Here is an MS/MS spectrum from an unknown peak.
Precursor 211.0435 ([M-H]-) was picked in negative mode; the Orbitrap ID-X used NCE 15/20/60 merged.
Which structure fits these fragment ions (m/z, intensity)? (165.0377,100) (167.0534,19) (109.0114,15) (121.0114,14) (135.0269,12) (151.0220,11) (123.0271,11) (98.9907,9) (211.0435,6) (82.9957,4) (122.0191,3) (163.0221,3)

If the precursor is [M-H]-, then M = 211.0435 + 1.0073 = 212.0508 Da.
5 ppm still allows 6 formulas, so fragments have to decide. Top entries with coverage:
C10H12O3S +0.3 ppm, 100%
C8H6F2N4O -0.9 ppm, 0%
C8H14F2S2 +1.3 ppm, 2%
C5H13ClN4OS +4.3 ppm, 12%
C11H5FN4 +4.5 ppm, 0%
Peak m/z 165.0377 is consistent with C9H9OS-, a subformula of C10H12O3S but not of C5H13ClN4OS.
Formula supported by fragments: C10H12O3S, +0.3 ppm, RDBE 5.
Key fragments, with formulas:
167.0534 C9H11OS-, loss of carbon dioxide (CO2)
165.0377 C9H9OS-, loss of formic acid (or H2O + CO) (CH2O2)
151.0220 C8H7OS-, loss of C2H4O2
135.0269 C8H7S-, loss of C2H4O3
123.0271 C7H7S-, loss of C3H4O3
122.0191 C7H6S-, loss of C3H5O3
121.0114 C7H5S-, loss of C3H6O3
109.0114 C6H5S-, loss of C4H6O3
82.9957 C4H3S-, loss of C6H8O3
These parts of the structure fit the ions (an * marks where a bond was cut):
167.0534 *C1(c2cccs2)CCOCC1
165.0377 *C1(c2cccs2)CCOCC1
82.9957 *c1cccs1
Everything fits O=C(O)C1(c2cccs2)CCOCC1, a C10H12O3S molecule.
